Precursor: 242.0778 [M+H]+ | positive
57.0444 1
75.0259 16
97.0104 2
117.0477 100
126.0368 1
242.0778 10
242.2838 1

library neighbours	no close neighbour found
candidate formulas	C10H15N3S2 (-0.9 ppm), C9H11N3O5 (+2.7 ppm), C10H7N7O (-2.8 ppm), C12H10F3NO (-3.8 ppm), C8H16ClNO5 (-4.9 ppm); 12 CHNOPSFCl formulas within 5 ppm
formula	C10H15N3S2
fragments	117.0477 C4H9N2S+
smiles	CCSC1=NCN(Cc2cccs2)CN1
instrument	Orbitrap ID-X
collision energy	15% (normalized)
